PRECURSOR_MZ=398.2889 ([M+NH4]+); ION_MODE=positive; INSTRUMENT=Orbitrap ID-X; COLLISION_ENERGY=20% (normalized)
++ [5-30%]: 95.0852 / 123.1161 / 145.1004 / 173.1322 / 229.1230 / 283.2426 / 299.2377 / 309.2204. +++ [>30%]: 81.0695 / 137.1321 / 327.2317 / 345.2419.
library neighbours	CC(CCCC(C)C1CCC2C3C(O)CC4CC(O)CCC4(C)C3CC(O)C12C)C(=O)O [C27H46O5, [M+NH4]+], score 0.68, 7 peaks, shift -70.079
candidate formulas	C23H37FOS (+0.4 ppm), C16H37N4O4P (-0.4 ppm), C22H36O5 (-3.2 ppm), C20H35F3O3 (+3.3 ppm), C16H34F2N6S (+4.5 ppm); 13 CHNOPSFCl formulas within 5 ppm
formula	C22H36O5
fragments	345.2419 C22H33O3+; 327.2317 C22H31O2+; 137.1321 C10H17+; 95.0852 C7H11+; 81.0695 C6H9+
smiles	CCCCC(C)CC(O)C=CC1C(O)CC(=O)C1CCCCC=CC(=O)O
name	Limaprost
